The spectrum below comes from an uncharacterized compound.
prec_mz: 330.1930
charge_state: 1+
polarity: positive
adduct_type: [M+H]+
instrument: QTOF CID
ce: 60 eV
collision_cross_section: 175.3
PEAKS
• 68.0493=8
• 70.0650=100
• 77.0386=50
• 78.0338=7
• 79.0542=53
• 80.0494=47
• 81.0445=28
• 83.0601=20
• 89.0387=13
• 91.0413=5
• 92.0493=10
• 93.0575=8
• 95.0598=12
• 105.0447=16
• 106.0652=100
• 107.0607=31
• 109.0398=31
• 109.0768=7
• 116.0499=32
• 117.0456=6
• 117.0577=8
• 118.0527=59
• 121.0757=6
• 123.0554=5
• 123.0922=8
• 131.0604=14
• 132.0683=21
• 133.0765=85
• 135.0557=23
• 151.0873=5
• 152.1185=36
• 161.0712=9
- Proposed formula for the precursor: C17H24N5O2+
- Annotate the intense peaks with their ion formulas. 152.1185 C8H14N3+; 133.0765 C8H9N2+; 118.0527 C7H6N2+; 116.0499 C8H6N+; 109.0398 C5H5N2O+; 106.0652 C7H8N+; 80.0494 C5H6N+; 70.0650 C4H8N+
- Are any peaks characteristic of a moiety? 70.0650 = pyrrolinium (proline/pyrrolidine immonium)
- Which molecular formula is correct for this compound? C17H23N5O2
- Groups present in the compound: amide, pyrrolidine, pyrazole
- Title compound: 4-methyl-1-{1-[3-(oxan-4-yl)-1H-pyrazole-4-carbonyl]pyrrolidin-3-yl}-1H-pyrazole
- Predicted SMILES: Cc1cnn(C2CCN(C(=O)c3c[nH]nc3C3CCOCC3)C2)c1
